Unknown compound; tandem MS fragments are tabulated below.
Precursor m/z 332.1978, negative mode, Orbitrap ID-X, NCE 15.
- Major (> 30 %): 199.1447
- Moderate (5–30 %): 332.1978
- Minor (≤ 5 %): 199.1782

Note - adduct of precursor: [M-H]-. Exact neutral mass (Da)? 333.2052. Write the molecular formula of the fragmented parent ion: C18H26N3O3-. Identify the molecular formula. C18H27N3O3. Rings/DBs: 7. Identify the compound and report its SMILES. COCC(C)NC(=O)C1CCCN(C(=O)Nc2cccc(C)c2)C1.
